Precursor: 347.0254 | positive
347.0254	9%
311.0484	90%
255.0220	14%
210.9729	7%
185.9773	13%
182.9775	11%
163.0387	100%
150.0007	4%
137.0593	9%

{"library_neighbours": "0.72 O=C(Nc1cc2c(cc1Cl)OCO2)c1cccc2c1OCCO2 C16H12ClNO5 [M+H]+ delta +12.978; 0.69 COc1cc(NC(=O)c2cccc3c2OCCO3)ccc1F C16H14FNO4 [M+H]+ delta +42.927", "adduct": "[M+H]+", "formula": "C16H11ClN2O3S", "neutral_losses": "ClH (hydrogen chloride) to 311.0484", "smiles": "O=C(Nc1ccc(Cl)c2ncsc12)c1ccc2c(c1)OCCO2", "name": "N-(4-chloro-1,3-benzothiazol-7-yl)-2,3-dihydro-1,4-benzodioxine-6-carboxamide", "instrument": "Orbitrap ID-X", "collision_energy": "NCE 45%"}
